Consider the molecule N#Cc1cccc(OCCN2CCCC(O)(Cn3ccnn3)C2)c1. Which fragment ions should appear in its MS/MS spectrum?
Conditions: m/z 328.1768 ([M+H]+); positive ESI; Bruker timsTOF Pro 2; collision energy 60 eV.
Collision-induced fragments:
ProductMz: 82.0655,84.0443,91.0546,94.0654,95.0732,96.0807,102.0342,108.0808,110.0964,112.0764,116.0496,118.0657,119.0496,122.0968,124.1126,146.0613
RelativeIntensity: 43,20,31,100,78,32,42,46,69,21,49,36,16,32,21,38
assignment: C5H8N+,C4H6NO+,C7H7+,C6H8N+,C6H9N+,C6H10N+,C7H4N+,C7H10N+,C7H12N+,C6H10NO+,C8H6N+,C8H8N+,C8H7O+,C8H12N+,C8H14N+,C9H8NO+
CCS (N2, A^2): 171.4
